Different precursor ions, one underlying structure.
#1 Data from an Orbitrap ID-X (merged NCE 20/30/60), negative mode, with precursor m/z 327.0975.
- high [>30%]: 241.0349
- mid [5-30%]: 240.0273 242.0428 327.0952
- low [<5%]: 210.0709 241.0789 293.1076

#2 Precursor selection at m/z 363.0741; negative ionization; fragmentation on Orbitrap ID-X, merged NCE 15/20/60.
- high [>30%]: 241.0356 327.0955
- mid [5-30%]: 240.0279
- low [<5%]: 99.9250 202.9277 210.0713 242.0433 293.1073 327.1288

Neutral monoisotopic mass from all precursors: 328.1048 from 327.0975 as [M-H]-, 328.1047 from 363.0741 as [M+Cl]-.
- Chemical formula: C18H17FN2OS
- What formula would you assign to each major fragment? from the [M+Cl]- precursor, 241.0356 C14H8FNS-, 240.0279 C14H7FNS-
- Resolved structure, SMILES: CC(=O)NCCSc1c(-c2ccc(F)cc2)[nH]c2ccccc12
